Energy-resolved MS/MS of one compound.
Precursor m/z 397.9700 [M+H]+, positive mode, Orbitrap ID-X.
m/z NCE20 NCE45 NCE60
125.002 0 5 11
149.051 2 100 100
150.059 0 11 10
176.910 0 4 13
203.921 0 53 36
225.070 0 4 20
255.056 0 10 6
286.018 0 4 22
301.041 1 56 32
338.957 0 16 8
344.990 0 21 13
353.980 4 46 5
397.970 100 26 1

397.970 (C15H11BrClFN3O2+) rules the low-energy spectrum, and 149.051 (C8H6FN2+) rules the high-energy one.
FRAGMENTS: 353.980 C14H11BrClFN3+; 344.990 C15H9BrFN3O+; 301.041 C15H9ClFN3O+; 286.018 C14H6ClFN3O+; 203.921 C6H4BrClN+; 150.059 C8H7FN2+; 149.051 C8H6FN2+
FORMULA: C15H10BrClFN3O2
SMILES: Cn1cnc2c(F)c(Nc3ccc(Br)cc3Cl)c(C(=O)O)cc21
